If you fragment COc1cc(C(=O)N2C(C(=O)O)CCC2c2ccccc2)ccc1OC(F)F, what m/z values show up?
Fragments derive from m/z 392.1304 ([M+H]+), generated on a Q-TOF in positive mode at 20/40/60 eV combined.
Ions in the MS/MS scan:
tall: 151.0397 / 201.0363 [C9H7F2O3+] | medium: 123.0447 / 146.0971 / 392.1303 [C20H20F2NO5+] | short: 95.0298 / 110.0169 / 129.0704 [C10H9+] / 173.0411 [C8H7F2O2+] / 346.1245 [C19H18F2NO3+]
CCS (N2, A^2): 183.3
